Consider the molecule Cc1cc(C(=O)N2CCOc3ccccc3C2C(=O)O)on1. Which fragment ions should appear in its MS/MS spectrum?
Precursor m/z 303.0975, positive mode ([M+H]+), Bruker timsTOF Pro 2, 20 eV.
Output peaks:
>30%: m/z 153.0660 [C7H9N2O2+], 257.0924 [C14H13N2O3+]
5-30%: m/z 82.0296 [C4H4NO+]
<5%: m/z 131.0476 [C9H7O+], 133.0235, 133.0270 [C8H5O2+]
